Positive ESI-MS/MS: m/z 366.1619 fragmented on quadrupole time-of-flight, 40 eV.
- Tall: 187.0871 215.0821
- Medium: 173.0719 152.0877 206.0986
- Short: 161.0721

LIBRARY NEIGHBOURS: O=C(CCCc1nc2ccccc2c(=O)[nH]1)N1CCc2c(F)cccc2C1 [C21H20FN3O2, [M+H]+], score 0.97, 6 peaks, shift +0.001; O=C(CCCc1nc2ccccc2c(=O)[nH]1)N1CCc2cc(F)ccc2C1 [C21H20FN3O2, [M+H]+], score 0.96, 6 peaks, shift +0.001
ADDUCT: [M+H]+
FORMULA: C21H20FN3O2
PRECURSOR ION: C21H21FN3O2+
GROUPS: amide, benzene ring, pyrimidine, aryl fluoride
SMILES: O=C(CCCc1nc2ccccc2c(=O)[nH]1)N1CCc2ccc(F)cc2C1
